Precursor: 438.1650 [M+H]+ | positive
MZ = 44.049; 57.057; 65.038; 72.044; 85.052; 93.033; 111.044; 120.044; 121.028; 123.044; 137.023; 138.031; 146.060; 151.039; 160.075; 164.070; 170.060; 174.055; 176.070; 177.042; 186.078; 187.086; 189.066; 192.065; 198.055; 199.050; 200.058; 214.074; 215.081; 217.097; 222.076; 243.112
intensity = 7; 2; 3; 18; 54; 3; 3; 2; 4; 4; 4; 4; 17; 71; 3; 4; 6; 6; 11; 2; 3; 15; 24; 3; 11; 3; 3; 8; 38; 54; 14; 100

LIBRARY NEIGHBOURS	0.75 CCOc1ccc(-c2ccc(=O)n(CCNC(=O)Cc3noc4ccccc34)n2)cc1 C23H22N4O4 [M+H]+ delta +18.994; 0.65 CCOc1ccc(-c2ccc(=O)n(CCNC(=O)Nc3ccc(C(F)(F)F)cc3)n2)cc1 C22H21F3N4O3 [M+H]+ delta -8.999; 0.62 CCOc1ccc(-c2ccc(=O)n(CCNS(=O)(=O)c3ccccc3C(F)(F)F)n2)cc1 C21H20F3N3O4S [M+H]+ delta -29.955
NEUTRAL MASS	437.1587
FORMULA	C23H23N3O6
FRAGMENTS	243.112 C14H15N2O2+, 217.097 C12H13N2O2+, 215.081 C12H11N2O2+, 151.039 C8H7O3+, 85.052 C4H7NO+
GROUPS	amide, benzene ring
SMILES	CCOc1ccc(-c2ccc(=O)n(CCNC(=O)COc3ccc4c(c3)OCO4)n2)cc1
INSTRUMENT	Orbitrap ID-X
COLLISION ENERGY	60% (normalized)
